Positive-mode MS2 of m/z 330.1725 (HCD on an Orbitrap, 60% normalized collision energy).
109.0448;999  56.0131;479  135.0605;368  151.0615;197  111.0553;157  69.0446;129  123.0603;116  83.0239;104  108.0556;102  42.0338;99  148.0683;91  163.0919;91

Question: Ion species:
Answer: [M+H]+
Question: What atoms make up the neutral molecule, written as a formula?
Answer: C17H20FN5O
Question: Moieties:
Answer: urea; benzene ring; aryl fluoride
Question: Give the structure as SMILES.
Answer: O=C(NCC1(Cc2ccc(F)cc2)CC1)N1CCn2ncnc2C1
